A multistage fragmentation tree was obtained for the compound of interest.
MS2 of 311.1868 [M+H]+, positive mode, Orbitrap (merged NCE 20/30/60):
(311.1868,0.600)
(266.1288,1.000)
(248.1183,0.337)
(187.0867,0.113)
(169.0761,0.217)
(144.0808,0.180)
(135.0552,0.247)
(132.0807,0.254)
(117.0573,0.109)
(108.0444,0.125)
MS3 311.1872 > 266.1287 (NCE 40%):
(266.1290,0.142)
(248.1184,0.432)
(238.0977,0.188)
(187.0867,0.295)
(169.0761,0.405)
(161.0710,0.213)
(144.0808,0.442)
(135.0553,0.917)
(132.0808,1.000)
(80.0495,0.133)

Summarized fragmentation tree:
C18H23N4O+ -(C2H7N)-> C16H16N3O+
{"formula": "C18H22N4O", "smiles": "CN(C)C(=O)c1cccnc1N1CCC(c2ccccn2)CC1"}
